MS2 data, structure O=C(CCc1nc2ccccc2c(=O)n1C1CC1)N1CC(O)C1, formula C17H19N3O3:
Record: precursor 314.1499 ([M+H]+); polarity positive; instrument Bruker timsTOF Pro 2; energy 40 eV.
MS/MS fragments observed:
high (> 30 %)	241.098 [C14H13N2O2+],201.066 [C11H9N2O2+],173.072 [C10H9N2O+]
mid (5–30 %)	213.103 [C13H13N2O+],170.098
low (≤ 5 %)	198.092 [C13H12NO+],185.072 [C11H9N2O+],172.064 [C10H8N2O+]
